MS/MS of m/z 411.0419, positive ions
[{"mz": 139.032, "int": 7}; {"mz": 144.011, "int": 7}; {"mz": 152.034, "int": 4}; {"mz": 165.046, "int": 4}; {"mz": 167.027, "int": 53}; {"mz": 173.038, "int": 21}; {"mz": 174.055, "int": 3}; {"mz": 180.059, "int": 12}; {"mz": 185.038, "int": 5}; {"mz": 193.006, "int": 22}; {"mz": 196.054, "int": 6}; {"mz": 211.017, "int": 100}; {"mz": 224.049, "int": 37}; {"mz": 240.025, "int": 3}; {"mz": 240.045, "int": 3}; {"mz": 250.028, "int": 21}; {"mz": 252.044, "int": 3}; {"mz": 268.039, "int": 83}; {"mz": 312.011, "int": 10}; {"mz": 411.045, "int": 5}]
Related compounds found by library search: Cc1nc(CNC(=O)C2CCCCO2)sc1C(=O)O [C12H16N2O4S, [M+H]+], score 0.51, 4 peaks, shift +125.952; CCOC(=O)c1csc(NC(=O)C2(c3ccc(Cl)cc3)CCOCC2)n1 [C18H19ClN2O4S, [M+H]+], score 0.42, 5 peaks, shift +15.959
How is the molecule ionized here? [M+H]+
Molecular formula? C15H14N4O6S2
Major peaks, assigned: 268.039 C10H10N3O4S+, 250.028 C10H8N3O3S+, 224.049 C9H10N3O2S+, 211.017 C8H7N2O3S+, 193.006 C8H5N2O2S+, 180.059 C8H10N3S+, 173.038 C6H9N2O2S+, 167.027 C7H7N2OS+
What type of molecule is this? Beta lactams
Identify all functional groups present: carboxylic acid, amide, lactam, thioether, thiazole
Identify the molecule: ceftibuten
SMILES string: Nc1nc(C(=CCC(=O)O)C(=O)NC2C(=O)N3C(C(=O)O)=CCSC23)cs1
Instrument: Orbitrap ID-X
Collision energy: NCE 20%
